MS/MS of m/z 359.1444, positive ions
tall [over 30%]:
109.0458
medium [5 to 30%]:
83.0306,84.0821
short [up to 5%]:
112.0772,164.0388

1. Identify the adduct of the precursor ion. [M+H]+
2. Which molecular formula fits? C16H23FN2O4S
3. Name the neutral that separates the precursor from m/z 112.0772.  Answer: C10H14FNO3S
4. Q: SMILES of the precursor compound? CCC(Cc1ccc(F)cc1)NS(=O)(=O)N1CCC(C(=O)O)CC1
5. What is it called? 1-{[1-(4-fluorophenyl)butan-2-yl]sulfamoyl}piperidine-4-carboxylic acid
6. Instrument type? Bruker timsTOF Pro 2
7. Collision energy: 60 eV
8. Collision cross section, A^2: 172.2
